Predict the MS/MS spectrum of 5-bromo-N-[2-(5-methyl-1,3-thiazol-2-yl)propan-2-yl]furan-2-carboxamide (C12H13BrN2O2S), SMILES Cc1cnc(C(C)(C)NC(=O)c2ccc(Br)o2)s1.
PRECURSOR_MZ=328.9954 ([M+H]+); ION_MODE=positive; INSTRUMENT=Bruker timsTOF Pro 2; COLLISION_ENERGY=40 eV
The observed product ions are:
> 30 %	140.053 [C7H10NS+]
5–30 %	73.011
≤ 5 %	100.022 [C4H6NS+]
Collision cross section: 164.7
